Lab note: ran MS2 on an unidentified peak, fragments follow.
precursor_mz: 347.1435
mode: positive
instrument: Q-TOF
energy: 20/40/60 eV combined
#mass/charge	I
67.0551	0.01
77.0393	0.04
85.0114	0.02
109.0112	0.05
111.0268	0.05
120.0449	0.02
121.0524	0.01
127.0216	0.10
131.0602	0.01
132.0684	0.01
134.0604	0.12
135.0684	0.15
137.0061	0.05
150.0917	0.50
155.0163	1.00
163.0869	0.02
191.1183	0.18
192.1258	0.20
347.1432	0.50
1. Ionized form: [M+H]+
2. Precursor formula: C18H23N2O3S+
3. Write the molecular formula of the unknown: C18H22N2O3S
4. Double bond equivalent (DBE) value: 9
5. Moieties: carboxylic acid, methoxy, tertiary amine, aniline nitrogen, benzene ring, piperazine, thiophene
6. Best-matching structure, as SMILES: COc1ccccc1N1CCN(Cc2cc(C(=O)O)sc2C)CC1
